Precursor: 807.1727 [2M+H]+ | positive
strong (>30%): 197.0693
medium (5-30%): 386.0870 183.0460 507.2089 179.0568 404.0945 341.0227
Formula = C18H17N3O6S
Fragments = 341.0227 C16H9N2O5S+
Smiles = COc1cc(C(=O)O)cc(NS(=O)(=O)c2cnn(-c3ccccc3)c2)c1OC
Instrument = Bruker timsTOF Pro 2
Collision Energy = 40 eV
Ccs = 267.0
